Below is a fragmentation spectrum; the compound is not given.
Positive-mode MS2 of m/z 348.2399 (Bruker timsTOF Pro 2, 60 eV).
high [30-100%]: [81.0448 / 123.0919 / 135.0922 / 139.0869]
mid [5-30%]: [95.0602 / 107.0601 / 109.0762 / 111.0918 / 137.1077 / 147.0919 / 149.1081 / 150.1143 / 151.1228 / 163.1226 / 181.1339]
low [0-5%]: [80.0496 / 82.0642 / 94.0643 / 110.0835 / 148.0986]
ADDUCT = [M+H]+
NEUTRAL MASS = 347.2321
PRECURSOR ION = C18H30N5O2+
FRAGMENTS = 181.1339 C10H17N2O+, 151.1228 C9H15N2+, 139.0869 C7H11N2O+, 135.0922 C8H11N2+, 123.0919 C7H11N2+, 111.0918 C6H11N2+, 107.0601 C6H7N2+, 81.0448 C4H5N2+
FORMULA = C18H29N5O2
RDBE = 7
GROUPS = methoxy, secondary amine, pyrazole
SMILES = COCCn1cc(CNCC2CCOC2c2c(C)nn(C)c2C)cn1
